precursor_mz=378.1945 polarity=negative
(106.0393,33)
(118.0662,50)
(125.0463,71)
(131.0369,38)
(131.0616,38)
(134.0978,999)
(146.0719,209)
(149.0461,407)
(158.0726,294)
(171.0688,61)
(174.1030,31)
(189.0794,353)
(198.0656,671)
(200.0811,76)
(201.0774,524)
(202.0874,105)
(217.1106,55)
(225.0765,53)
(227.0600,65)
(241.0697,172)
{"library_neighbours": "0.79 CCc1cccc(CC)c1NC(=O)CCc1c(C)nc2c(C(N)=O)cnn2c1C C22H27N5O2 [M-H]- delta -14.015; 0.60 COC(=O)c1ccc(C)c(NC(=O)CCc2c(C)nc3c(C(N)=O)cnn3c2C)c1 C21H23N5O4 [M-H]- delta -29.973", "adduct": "[M-H]-", "candidate_formulas": "C16H28F3N5S (+0.1 ppm), C21H25N5O2 (+2.5 ppm), C13H29F4N5OS (-2.9 ppm), C15H30ClN5O4 (+8.3 ppm), C14H30N5O5P (+8.8 ppm); 42 CHNOPSFCl formulas within 10 ppm", "formula": "C21H25N5O2", "rdbe": "12", "name": "6-{2-[(2-ethyl-6-methylphenyl)carbamoyl]ethyl}-5,7-dimethylpyrazolo[1,5-a]pyrimidine-3-carboxamide", "smiles": "CCc1cccc(C)c1NC(=O)CCc1c(C)nc2c(C(N)=O)cnn2c1C", "instrument": "Bruker timsTOF Pro 2", "collision_energy": "60 eV", "ccs": "194.5"}
